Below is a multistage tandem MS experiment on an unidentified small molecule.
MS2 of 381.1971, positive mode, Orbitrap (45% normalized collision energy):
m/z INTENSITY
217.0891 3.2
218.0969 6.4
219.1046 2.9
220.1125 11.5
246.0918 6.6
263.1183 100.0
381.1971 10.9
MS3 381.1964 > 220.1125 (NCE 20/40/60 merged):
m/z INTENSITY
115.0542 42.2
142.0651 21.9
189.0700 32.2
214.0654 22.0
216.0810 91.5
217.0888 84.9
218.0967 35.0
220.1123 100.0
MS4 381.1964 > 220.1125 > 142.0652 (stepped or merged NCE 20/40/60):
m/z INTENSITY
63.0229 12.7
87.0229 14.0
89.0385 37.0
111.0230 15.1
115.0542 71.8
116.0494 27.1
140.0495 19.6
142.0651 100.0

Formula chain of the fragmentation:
C26H25N2O+ -(C10H11NO)-> C16H14N+ -(C6H6)-> C10H8N+
By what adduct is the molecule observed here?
[M+H]+
Top-ranked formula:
C26H24N2O
To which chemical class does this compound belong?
Phenylquinolines
Report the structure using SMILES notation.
CCC(NC(=O)c1c(C)c(-c2ccccc2)nc2ccccc12)c1ccccc1
